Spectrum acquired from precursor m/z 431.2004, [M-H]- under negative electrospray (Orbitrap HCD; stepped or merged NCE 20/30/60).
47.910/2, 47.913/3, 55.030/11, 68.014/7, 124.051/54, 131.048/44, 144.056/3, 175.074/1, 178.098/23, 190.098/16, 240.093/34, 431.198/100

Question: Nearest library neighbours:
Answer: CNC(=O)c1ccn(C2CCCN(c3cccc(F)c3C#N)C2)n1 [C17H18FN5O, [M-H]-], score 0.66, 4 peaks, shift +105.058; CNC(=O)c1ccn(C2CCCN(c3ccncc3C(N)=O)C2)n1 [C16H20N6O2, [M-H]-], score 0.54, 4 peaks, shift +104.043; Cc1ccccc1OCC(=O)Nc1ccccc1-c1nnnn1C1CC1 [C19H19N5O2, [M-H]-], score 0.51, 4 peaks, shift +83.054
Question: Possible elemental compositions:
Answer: C20H36ClF3O2S (0.0 ppm), C24H25FN6O (+0.7 ppm), C16H32N8O2S2 (-3.0 ppm), C15H31ClF2N6O4 (+3.1 ppm), C17H38Cl2N4O2S (-3.6 ppm); 69 CHNOPSFCl formulas within 5 ppm
Question: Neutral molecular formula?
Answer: C24H25FN6O
Question: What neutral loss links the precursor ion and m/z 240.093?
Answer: C10H13N3O
Question: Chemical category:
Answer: Benzimidazoles
Question: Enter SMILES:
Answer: CN(c1nccc(=O)[nH]1)C1CCN(c2nc3ccccc3n2Cc2ccc(F)cc2)CC1
Question: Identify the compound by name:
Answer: Mizolastine
